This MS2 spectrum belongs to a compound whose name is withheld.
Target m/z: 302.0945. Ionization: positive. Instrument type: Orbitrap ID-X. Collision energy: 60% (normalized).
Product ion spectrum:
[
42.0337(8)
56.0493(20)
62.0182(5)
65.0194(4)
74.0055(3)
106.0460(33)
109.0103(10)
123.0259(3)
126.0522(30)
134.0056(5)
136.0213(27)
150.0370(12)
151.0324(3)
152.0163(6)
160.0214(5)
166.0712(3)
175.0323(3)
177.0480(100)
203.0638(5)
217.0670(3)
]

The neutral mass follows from [M+H]+ as 302.0945 - 1.0073 = 301.0872 Da.
Searched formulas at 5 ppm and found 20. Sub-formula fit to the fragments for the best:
C8H12FN9OS +0.9 ppm, 87%
C10H16ClN7S -1.4 ppm, 83%
C13H14F3N3S +3.9 ppm, 98%
C15H15N3O2S -4.2 ppm, 76%
C11H11N9S +4.7 ppm, 85%
m/z 106.0460 cannot arise from C8H12FN9OS, but from C13H14F3N3S it is readily C4H6F2N+.
Top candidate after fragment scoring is C13H14F3N3S at +3.9 ppm with RDBE 7.
Annotated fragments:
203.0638 C11H11N2S+, loss of C2H4F3N
177.0480 C9H9N2S+, loss of C4H6F3N
160.0214 C9H6NS+, loss of C4H9F3N2
136.0213 C7H6NS+, loss of C6H9F3N2
134.0056 C7H4NS+, loss of C6H11F3N2
126.0522 C4H7F3N+, loss of C9H8N2S
106.0460 C4H6F2N+, loss of C9H9FN2S
56.0493 C3H6N+, loss of C10H9F3N2S
42.0337 C2H4N+, loss of C11H11F3N2S
Structure: FC(F)(F)CN1CCN(c2nsc3ccccc23)CC1 (C13H14F3N3S).
